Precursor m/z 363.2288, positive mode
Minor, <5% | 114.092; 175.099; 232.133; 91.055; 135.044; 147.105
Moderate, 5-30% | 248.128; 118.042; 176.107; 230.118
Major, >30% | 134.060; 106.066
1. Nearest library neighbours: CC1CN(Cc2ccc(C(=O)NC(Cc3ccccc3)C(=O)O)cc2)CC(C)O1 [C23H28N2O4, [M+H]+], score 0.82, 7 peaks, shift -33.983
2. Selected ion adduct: [M+H]+
3. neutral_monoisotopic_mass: 362.2206
4. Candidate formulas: C20H30N2O4 (+2.7 ppm), C17H34N2O4S (-6.6 ppm), C15H28F2N6O2 (-7.3 ppm), C20H33ClF2O (+7.5 ppm), C11H29F3N8S (+7.5 ppm); 31 CHNOPSFCl formulas within 10 ppm
5. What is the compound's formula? C20H30N2O4
6. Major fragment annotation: 248.128 C14H18NO3+, 230.118 C14H16NO2+, 176.107 C11H14NO+, 175.099 C11H13NO+, 134.060 C8H8NO+, 118.042 C8H6O+, 114.092 C6H12NO+, 106.066 C7H8N+
7. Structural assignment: CC1CN(Cc2ccc(C(=O)NC(C)(C)CCC(=O)O)cc2)CC(C)O1
8. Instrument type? Bruker timsTOF Pro 2
9. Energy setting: 40 eV
